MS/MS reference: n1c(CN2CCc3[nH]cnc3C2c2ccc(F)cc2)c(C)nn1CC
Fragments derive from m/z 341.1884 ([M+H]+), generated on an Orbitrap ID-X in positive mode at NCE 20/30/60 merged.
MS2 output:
large (above 30% of base peak) at m/z 124.0866 [C6H10N3+] 162.0712 [C10H9FN+] 189.0821 [C11H10FN2+].
medium (5-30%) at m/z 96.0553 [C4H6N3+] 153.1132 [C7H13N4+] 163.0554 172.0557 [C11H7FN+] 173.0511 [C10H6FN2+].
